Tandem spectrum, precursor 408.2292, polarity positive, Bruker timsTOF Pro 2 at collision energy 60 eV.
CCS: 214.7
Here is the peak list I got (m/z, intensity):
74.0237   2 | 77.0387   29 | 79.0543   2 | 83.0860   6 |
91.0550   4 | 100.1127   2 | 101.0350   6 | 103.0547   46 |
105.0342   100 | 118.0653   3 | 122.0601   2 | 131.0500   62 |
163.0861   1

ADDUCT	[M+H]+
FORMULA	C24H29N3O3
GROUPS	amide, benzene ring
SMILES	O=C(NC(CC(=O)NCC(=O)NC1CCCCC1)c1ccccc1)c1ccccc1
NAME	N-[(cyclohexylcarbamoyl)methyl]-3-phenyl-3-(phenylformamido)propanamide
